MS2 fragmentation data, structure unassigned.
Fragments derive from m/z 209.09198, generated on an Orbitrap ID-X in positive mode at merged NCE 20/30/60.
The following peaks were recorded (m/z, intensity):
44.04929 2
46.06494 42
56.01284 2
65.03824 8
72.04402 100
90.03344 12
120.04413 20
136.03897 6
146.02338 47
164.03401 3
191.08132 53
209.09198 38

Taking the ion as [M+H]+, the neutral mass is 209.09198 - 1.0073 = 208.0847 Da.
The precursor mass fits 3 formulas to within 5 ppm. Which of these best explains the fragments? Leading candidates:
C10H12N2O3 -0.4 ppm, 84%
C8H14F2N2S +0.6 ppm, 18%
C5H13ClN6O +3.7 ppm, 50%
Since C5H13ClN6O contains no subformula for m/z 90.03344, and C10H12N2O3 yields C6H4N+, the latter is preferred.
The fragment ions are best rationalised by C10H12N2O3 (delta -0.4 ppm, RDBE 6).
Identify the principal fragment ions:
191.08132 C10H11N2O2+, loss of water (H2O)
146.02338 C8H4NO2+, loss of C2H9NO
136.03897 C7H6NO2+, loss of C3H7NO
120.04413 C7H6NO+, loss of C3H7NO2
90.03344 C6H4N+, loss of C4H9NO3
72.04402 C3H6NO+, loss of C7H7NO2
46.06494 C2H8N+, loss of C8H5NO3
Everything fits CN(C)C(=O)Nc1cccc(C(=O)O)c1, a C10H12N2O3 molecule.
